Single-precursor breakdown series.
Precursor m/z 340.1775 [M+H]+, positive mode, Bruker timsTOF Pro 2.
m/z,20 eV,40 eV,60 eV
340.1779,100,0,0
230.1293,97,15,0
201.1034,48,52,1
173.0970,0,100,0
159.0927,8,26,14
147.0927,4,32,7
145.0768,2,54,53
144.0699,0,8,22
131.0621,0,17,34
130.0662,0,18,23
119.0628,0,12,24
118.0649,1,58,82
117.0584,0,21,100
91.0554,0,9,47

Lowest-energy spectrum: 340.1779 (C18H22N5O2+) on top. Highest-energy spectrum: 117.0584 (C8H7N+) on top.
1. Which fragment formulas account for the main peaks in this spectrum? 230.1293 C13H16N3O+, 201.1034 C12H13N2O+, 159.0927 C10H11N2+, 147.0927 C9H11N2+, 145.0768 C9H9N2+, 144.0699 C9H8N2+, 131.0621 C8H7N2+, 130.0662 C9H8N+
2. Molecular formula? C18H21N5O2
3. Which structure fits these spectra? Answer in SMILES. C1(c2cccnc2)C(NCc2nc(C3CC3)no2)CC(=O)N1C1CC1
